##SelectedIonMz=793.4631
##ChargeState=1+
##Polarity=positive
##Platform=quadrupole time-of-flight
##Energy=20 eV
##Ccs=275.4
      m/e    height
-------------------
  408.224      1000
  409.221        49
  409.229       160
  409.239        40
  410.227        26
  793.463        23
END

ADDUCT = [2M+Na]+
FORMULA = C22H31N3O3
RDBE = 9
